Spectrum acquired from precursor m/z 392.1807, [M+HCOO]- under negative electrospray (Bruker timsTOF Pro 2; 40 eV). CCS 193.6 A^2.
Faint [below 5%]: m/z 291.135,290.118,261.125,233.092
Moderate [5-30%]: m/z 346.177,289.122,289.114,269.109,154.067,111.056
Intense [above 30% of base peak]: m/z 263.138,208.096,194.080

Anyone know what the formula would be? C16H24F3N3O2
Identify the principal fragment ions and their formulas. 346.177 C16H23F3N3O2-, 263.138 C12H18F3N2O-, 208.096 C9H13F3NO-, 194.080 C8H11F3NO-, 111.056 C5H7N2O-
Proposed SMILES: O=C(NC1CC1)NC1CCN(C(=O)C2CCCC(C(F)(F)F)C2)C1
Common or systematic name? 3-cyclopropyl-1-{1-[3-(trifluoromethyl)cyclohexanecarbonyl]pyrrolidin-3-yl}urea
